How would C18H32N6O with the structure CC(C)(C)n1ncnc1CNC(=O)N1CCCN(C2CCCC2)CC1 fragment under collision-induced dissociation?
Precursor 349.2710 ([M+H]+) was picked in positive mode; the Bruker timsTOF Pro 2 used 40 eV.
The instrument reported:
82.040 0.11 C3H4N3+, 101.108 0.13 C5H13N2+, 125.046 0.34 C4H5N4O+, 141.139 0.02 C8H17N2+, 167.118 0.08 C9H15N2O+, 167.155 0.02 C10H19N2+, 169.170 1.00 C10H21N2+, 195.149 0.03 C11H19N2O+
Ion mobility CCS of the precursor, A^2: 181.9
